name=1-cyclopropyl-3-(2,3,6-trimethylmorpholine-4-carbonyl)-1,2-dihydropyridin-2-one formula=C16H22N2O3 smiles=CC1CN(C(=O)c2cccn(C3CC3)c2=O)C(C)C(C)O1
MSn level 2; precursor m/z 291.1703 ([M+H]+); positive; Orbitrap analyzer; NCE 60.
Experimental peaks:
Peak: 41.0384 / 31 <C3H5+>
Peak: 78.0335 / 11 <C5H4N+>
Peak: 79.0539 / 10 <C6H7+>
Peak: 91.0539 / 23
Peak: 96.0440 / 10 <C5H6NO+>
Peak: 106.0284 / 8 <C6H4NO+>
Peak: 106.0648 / 18 <C7H8N+>
Peak: 109.0392 / 62 <C5H5N2O+>
Peak: 116.0491 / 25 <C8H6N+>
Peak: 117.0570 / 10 <C8H7N+>
Peak: 122.0233 / 21 <C6H4NO2+>
Peak: 134.0598 / 20 <C8H8NO+>
Peak: 140.0340 / 65
Peak: 144.0440 / 18 <C9H6NO+>
Peak: 162.0548 / 40 <C9H8NO2+>
Peak: 180.0655 / 100
